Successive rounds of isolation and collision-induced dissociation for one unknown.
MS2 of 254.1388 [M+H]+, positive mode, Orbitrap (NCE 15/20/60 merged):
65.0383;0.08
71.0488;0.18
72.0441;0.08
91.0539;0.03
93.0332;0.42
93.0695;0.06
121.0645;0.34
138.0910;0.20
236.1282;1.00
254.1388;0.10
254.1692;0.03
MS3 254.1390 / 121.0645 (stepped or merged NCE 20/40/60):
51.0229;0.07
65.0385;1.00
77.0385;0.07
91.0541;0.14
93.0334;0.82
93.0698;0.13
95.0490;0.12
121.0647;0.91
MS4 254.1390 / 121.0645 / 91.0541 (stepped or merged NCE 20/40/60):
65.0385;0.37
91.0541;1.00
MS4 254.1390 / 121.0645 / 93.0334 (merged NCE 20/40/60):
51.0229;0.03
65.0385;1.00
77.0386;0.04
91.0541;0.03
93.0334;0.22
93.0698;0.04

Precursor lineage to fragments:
C13H20NO4+, minus C5H11NO3 gives C8H9O+, minus CH2O gives C7H7+
C13H20NO4+, minus C5H11NO3 gives C8H9O+, minus C2H4 gives C6H5O+
Q: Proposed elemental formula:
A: C13H19NO4
Q: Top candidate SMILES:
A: O=C(NC1C2CCC(C2)C1C(=O)O)C1CCCO1
